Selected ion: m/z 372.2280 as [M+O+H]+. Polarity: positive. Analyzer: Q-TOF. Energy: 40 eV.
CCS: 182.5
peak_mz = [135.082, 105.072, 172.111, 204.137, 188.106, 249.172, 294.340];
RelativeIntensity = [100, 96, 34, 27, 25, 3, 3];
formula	C21H29N3O2
fragments	135.082 C9H11O+, 105.072 C8H9+
smiles	COCc1ccc(CN2CCC(Oc3ccnc(CN(C)C)c3)C2)cc1
name	({4-[(1-{[4-(methoxymethyl)phenyl]methyl}pyrrolidin-3-yl)oxy]pyridin-2-yl}methyl)dimethylamine
